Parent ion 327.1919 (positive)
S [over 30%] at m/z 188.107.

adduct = [M+H]+
neutral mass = 326.1855
candidate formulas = C16H32ClFOS (-0.1 ppm), C12H22F4N6 (+1.3 ppm), C16H26N2O5 (+1.4 ppm), C17H22N6O (-2.7 ppm), C14H31FN2OS2 (-4.8 ppm); 18 CHNOPSFCl formulas within 5 ppm
formula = C17H22N6O
precursor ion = C17H23N6O+
smiles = CN(c1nnnn1Cc1ccc(CN2CCCC2=O)cc1)C1CC1
instrument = Orbitrap ID-X
collision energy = NCE 20
